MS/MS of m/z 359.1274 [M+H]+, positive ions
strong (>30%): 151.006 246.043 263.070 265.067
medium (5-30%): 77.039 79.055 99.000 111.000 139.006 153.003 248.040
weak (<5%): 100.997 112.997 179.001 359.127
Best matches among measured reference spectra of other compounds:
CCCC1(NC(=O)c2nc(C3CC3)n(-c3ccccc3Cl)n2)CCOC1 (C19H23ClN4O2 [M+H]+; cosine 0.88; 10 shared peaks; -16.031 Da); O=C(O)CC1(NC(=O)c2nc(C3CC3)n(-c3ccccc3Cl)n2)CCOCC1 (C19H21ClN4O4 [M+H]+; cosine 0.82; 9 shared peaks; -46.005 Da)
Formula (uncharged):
C18H19ClN4O2
Substructures:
amide, alcohol, benzene ring, aryl chloride
Tentative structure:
O=C(NC1C=CC(CO)C1)c1nc(C2CC2)n(-c2ccccc2Cl)n1
Instrument:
Bruker timsTOF Pro 2
Energy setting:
stepped 20/40/60 eV
CCS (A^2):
186.8
